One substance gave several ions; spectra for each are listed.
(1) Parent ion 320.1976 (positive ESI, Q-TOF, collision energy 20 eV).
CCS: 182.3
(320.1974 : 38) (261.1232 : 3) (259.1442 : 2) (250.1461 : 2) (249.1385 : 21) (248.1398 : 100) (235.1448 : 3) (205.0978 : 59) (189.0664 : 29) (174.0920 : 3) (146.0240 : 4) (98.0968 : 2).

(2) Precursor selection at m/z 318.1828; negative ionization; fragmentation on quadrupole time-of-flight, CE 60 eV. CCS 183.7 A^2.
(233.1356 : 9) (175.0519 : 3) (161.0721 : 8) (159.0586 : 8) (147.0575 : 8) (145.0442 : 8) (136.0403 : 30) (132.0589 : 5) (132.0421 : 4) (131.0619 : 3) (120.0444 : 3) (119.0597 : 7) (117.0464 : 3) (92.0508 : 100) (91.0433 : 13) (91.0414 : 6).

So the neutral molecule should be 319.1903 from 320.1976 as [M+H]+, 319.1901 from 318.1828 as [M-H]-.
FORMULA	C17H25N3O3
FRAGMENTS	from the [M+H]+ precursor, 248.1398 C13H18N3O2+, 205.0978 C11H13N2O2+, 189.0664 C10H9N2O2+, 174.0920 C11H12NO+, 146.0240 C8H4NO2+
SMILES	C1(C)(C)COCCN1C(=O)c1cccc(NC(=O)NC(C)C)c1
NAME	1-[3-(3,3-dimethylmorpholine-4-carbonyl)phenyl]-3-(propan-2-yl)urea
